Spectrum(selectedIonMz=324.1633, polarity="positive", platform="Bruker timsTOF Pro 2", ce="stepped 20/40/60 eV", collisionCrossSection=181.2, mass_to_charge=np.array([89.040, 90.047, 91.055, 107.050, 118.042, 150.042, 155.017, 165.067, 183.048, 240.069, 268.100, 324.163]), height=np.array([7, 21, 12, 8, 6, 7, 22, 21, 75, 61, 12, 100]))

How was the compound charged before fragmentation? [M+H]+
Neutral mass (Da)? 323.1555
m/z 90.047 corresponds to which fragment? C7H6+
Anyone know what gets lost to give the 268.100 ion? C4H8
Which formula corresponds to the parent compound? C17H25NO3S
From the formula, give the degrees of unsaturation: 6
Which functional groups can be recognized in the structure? amide; sulfone; benzene ring
Report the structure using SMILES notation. CCS(=O)(=O)c1cccc(CC(=O)N2CC(C)(C)C2(C)C)c1
